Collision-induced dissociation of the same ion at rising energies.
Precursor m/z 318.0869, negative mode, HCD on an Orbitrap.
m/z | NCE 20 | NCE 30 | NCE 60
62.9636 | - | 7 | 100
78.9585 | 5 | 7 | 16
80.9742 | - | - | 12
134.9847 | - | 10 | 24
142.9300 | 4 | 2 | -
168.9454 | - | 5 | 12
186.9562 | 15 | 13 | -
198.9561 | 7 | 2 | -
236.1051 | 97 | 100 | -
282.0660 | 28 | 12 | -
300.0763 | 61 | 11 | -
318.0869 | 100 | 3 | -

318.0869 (C9H22NO7P2-) dominates at low energy and 62.9636 (O2P-) at high energy.
ADDUCT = [M-H]-
FRAGMENTS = 300.0763 C9H20NO6P2-; 282.0660 C9H18NO5P2-; 236.1051 C9H19NO4P-; 186.9562 C2H5O6P2-; 168.9454 C2H3O5P2-; 134.9847 C3H4O4P-; 80.9742 H2O3P-; 78.9585 O3P-
FORMULA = C9H23NO7P2
CLASS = Bisphosphonates
NAME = Ibandronic Acid
SMILES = CCCCCN(C)CCC(O)(P(=O)(O)O)P(=O)(O)O
